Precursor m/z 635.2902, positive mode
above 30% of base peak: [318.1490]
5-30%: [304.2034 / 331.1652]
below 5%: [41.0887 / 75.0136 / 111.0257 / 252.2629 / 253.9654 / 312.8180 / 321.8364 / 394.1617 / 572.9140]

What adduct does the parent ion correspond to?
[2M+H]+
What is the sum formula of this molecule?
C13H23N3O4S
SMILES:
O=C(NC1CCCN(S(=O)(=O)C2CC2)C1)N1CCOCC1
Instrument:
Bruker timsTOF Pro 2
Which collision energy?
20 eV
CCS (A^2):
234.3
